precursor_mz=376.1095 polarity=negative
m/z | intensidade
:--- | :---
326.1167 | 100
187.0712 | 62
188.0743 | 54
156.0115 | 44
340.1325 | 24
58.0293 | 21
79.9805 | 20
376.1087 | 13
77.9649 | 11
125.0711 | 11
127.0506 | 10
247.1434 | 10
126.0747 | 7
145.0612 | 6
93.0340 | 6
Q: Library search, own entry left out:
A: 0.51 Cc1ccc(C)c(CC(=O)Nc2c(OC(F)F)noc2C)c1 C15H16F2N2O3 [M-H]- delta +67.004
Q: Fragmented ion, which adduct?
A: [M+Cl]-
Q: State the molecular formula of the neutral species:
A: C15H23N3O4S
Q: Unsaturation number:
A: 6
Q: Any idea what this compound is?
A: Levosulpiride
Q: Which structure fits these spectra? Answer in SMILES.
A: CCN1CCCC1CNC(=O)c1cc(S(N)(=O)=O)ccc1OC
Q: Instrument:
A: Orbitrap ID-X
Q: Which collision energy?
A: stepped or merged NCE 15/20/60
